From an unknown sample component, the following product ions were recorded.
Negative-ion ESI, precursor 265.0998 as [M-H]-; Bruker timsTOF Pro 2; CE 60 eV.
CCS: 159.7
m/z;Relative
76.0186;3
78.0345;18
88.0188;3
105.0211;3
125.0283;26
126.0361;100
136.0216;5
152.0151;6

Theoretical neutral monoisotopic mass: 266.1067
Formula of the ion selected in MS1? C13H14FN2O3-
Q: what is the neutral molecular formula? C13H15FN2O3
Top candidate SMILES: CC1CC(=O)NC(C(=O)Nc2cccc(F)c2O)C1
Known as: rac-(2R,4R)-N-(3-fluoro-2-hydroxyphenyl)-4-methyl-6-oxopiperidine-2-carboxamide
